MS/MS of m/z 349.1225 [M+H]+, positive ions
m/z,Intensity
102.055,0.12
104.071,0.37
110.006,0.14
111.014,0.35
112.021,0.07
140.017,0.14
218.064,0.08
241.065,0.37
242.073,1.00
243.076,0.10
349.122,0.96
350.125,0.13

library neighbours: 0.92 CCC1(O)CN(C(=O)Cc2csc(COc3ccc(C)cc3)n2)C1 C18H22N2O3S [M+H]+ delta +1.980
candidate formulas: C17H20N2O4S (+2.4 ppm), C20H16F4O (+4.3 ppm), C21H12N6 (+8.3 ppm); 94 CHNOPSFCl formulas within 10 ppm
formula: C17H20N2O4S
smiles: c1(CC(=O)N2CC(O)C(O)C2)csc(COc2ccc(C)cc2)n1
instrument: Bruker timsTOF Pro 2
collision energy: stepped 20/40/60 eV
ccs: 189.4
